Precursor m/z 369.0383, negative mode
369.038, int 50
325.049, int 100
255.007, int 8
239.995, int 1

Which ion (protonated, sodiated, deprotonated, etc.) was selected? [M-H]-
Candidate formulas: C13H15ClF3N2O3P (-1.4 ppm), C11H3F5N10 (-1.8 ppm), C12H13F3N2O6S (+2.5 ppm), C15H18ClF3OS2 (+4.3 ppm); 184 CHNOPSFCl formulas within 10 ppm
Write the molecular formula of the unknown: C12H13F3N2O6S
MS2 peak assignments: 325.049 C11H12F3N2O4S-, 255.007 C9H7N2O5S-
Losses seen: CO2 (carbon dioxide) to 325.049
Compute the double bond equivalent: 6
Elucidated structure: O=C(O)C1CN(S(=O)(=O)c2ccc(OCC(F)(F)F)nc2)CCO1
Which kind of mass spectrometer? Bruker timsTOF Pro 2
CE: 20/40/60 eV combined
Collision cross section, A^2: 174.1
